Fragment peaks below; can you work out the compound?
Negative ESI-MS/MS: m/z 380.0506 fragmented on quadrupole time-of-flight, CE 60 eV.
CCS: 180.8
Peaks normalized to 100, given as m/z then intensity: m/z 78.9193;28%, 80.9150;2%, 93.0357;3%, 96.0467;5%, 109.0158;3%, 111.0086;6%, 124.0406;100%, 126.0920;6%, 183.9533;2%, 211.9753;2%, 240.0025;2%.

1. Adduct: [M-H]-
2. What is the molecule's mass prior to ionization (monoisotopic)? 381.0576
3. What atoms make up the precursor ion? C17H19BrNO4-
4. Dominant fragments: 124.0406 C6H6NO2-, 111.0086 C5H3O3-, 78.9193 Br-
5. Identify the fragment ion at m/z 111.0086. C5H3O3-
6. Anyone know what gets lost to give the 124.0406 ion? C11H13BrO2
7. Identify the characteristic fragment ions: 78.9193 = bromide
8. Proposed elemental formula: C17H20BrNO4
9. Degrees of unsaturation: 8
10. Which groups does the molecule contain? carboxylic acid, amide, benzene ring, aryl bromide
11. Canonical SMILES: CN(C(=O)CC1(C(=O)O)CCC1)C1CCOc2ccc(Br)cc21
12. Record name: 1-{[(6-bromo-3,4-dihydro-2H-1-benzopyran-4-yl)(methyl)carbamoyl]methyl}cyclobutane-1-carboxylic acid
